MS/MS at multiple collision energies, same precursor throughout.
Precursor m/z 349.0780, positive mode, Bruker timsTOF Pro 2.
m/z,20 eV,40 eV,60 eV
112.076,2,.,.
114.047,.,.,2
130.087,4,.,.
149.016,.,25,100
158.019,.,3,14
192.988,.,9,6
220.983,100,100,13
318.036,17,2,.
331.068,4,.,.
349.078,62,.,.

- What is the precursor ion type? [M+H]+
- Formula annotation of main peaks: 318.036 C16H13ClNO2S+; 220.983 C11H6ClOS+; 158.019 C10H6S+
- What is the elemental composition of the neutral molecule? C17H17ClN2O2S
- Canonical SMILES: CN1CC(NC(=O)c2csc(-c3ccc(Cl)cc3)c2)CCC1=O
